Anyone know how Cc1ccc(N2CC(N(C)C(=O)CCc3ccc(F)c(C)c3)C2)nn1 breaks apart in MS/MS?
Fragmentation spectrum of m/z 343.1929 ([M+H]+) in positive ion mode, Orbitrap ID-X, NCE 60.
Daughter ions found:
m/z 70.0647|58 (C4H8N+) / 80.0490|46 (C5H6N+) / 93.0443|49 (C5H5N2+) / 95.0599|81 (C5H7N2+) / 107.0599|47 (C6H7N2+) / 121.0756|79 (C7H9N2+) / 122.0709|52 (C6H8N3+) / 123.0600|172 (C8H8F+) / 133.0630|40 (C7H7N3+) / 136.0865|35 (C7H10N3+) / 148.0865|1000 (C8H10N3+) / 205.1079|37 (C10H13N4O+).
